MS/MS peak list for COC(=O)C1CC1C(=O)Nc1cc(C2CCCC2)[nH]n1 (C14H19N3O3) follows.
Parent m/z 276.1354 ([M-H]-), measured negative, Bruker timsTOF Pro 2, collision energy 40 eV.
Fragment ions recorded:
# large (> 30 %)
150.104 [C8H12N3-], 160.089 [C9H10N3-], 176.083 [C9H10N3O-]
# medium (5–30 %)
67.019 [C4H3O-], 125.024 [C6H5O3-], 131.049, 147.043, 200.119 [C12H14N3-], 216.115 [C12H14N3O-], 244.109 [C13H14N3O2-]
# small (≤ 5 %)
99.045 [C5H7O2-], 188.118 [C11H14N3-]
CCS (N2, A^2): 175.7
